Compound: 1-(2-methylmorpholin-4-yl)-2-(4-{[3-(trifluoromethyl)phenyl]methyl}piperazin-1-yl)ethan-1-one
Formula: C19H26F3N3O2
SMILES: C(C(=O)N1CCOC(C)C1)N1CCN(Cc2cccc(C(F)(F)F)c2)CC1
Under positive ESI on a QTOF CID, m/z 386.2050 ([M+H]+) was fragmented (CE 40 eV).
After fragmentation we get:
MAJOR, above 30% of base peak: 214.084 [C11H11F3N+] 257.126 [C13H16F3N2+]. MODERATE, 5-30%: 70.065 [C4H8N+] 98.084 [C5H10N2+] 159.042 [C8H6F3+]. MINOR, below 5%: 386.204 [C19H27F3N3O2+].
CCS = 190.2
